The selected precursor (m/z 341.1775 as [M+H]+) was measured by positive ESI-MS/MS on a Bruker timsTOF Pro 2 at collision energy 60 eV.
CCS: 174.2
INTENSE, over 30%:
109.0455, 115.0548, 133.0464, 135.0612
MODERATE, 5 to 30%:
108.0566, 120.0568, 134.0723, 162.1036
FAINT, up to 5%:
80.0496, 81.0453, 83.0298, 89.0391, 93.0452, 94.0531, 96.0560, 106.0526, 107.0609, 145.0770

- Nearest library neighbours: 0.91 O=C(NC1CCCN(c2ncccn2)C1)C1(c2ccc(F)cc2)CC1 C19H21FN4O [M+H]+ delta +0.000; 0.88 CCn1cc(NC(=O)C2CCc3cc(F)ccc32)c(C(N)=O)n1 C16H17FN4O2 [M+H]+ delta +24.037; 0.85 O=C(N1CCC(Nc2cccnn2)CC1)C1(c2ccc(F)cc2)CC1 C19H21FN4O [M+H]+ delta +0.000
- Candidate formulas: C13H29ClN4O2S (+0.7 ppm), C19H21FN4O (+0.8 ppm), C15H29FO5S (-5.1 ppm), C16H27F3O2S (+5.4 ppm), C16H25FN4OS (-9.1 ppm); 43 CHNOPSFCl formulas within 10 ppm
- What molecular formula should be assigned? C19H21FN4O
- Key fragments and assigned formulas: 135.0612 C9H8F+; 133.0464 C9H6F+; 115.0548 C9H7+; 109.0455 C7H6F+; 81.0453 C4H5N2+
- Do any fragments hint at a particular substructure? 109.0455 = fluorobenzyl
- Connectivity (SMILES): O=C(NC1CCCN(c2cccnn2)C1)C1(c2ccccc2F)CC1
